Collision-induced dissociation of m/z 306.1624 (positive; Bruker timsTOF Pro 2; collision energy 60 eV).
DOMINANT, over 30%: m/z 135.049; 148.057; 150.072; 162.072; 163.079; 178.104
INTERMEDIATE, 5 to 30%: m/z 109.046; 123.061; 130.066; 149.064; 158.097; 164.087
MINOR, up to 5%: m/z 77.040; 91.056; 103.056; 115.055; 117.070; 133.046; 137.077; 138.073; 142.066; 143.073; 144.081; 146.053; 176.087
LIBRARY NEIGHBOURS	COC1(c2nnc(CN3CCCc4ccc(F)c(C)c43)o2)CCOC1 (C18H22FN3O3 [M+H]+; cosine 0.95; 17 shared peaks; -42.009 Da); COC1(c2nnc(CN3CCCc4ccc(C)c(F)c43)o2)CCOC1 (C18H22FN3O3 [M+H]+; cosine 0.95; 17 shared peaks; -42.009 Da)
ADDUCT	[M+H]+
CANDIDATE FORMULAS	C14H25FNO3P (-1.6 ppm), C16H20FN3O2 (+3.8 ppm), C11H21ClFN7 (+6.6 ppm); 24 CHNOPSFCl formulas within 10 ppm
FORMULA	C16H20FN3O2
SMILES	Cc1ccc(F)c2c1CCCN2CC(=O)N1CCNC(=O)C1
